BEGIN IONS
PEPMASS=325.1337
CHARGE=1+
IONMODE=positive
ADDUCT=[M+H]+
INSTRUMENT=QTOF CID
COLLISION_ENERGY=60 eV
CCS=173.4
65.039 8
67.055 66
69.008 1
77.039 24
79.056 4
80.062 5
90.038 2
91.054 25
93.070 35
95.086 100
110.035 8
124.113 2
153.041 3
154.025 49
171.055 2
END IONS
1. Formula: C14H20N4O3S
2. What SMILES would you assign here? c1([N+](=O)[O-])c(C(=O)N2CCSC3(CCCCC3)C2)n[nH]c1C
3. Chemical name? 4-(5-methyl-4-nitro-1H-pyrazole-3-carbonyl)-1-thia-4-azaspiro[5.5]undecane
